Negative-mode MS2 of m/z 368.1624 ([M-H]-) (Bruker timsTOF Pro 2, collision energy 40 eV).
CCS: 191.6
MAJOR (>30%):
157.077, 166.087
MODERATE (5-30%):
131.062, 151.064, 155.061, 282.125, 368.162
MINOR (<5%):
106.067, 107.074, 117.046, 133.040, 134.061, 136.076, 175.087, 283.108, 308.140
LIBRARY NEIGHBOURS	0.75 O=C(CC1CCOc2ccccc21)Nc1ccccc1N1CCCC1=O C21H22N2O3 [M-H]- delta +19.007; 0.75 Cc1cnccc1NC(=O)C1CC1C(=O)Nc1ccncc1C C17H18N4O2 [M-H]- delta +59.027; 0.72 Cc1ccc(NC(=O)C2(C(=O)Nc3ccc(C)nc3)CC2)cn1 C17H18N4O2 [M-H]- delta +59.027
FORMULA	C20H23N3O4
RDBE	11
SMILES	CCc1[nH]c(C(=O)Nc2ccccc2N2CCCC2=O)c(C)c1C(=O)OC
